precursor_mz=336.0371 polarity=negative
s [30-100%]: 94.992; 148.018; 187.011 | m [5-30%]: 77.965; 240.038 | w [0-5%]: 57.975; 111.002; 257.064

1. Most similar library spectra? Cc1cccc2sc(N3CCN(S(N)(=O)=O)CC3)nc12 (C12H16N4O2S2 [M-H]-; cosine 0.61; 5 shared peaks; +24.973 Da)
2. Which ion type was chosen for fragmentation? [M-H]-
3. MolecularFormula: C8H15N7O2S3
4. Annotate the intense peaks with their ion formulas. 257.064 C8H13N6S2-; 240.038 C8H10N5S2-; 187.011 C5H7N4S2-; 148.018 C3H6N3O2S-; 77.965 NO2S-
5. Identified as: famotidine
6. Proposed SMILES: NC(CCSCc1csc(N=C(N)N)n1)=NS(N)(=O)=O
7. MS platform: Orbitrap ID-X
8. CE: 20% (normalized)
